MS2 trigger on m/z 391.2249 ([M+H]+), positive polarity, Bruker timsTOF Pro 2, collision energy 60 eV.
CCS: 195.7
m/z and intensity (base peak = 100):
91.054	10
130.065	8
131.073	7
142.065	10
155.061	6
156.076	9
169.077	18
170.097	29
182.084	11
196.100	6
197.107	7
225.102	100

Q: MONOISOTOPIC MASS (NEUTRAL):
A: 390.2168
Q: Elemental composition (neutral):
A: C22H26N6O
Q: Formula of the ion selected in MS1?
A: C22H27N6O+
Q: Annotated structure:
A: Cc1nc(C2CCCN(C(=O)c3nn(-c4ccccc4C)c4c3CCC4)C2)n[nH]1
